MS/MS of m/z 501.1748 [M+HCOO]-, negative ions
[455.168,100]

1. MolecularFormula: C24H23F3N4O2
2. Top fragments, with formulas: 455.168 C24H22F3N4O2-
3. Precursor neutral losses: CH2O2 (formic acid from the adduct) to 455.168
4. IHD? 14
5. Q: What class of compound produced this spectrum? Organoheterocyclic compounds > Piperidines > Benzylpiperidines
6. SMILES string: O=C(Nc1cccnc1)N1CCC(Cc2cccc(Oc3ccc(C(F)(F)F)cn3)c2)CC1
7. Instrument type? Orbitrap ID-X
8. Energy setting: NCE 20%
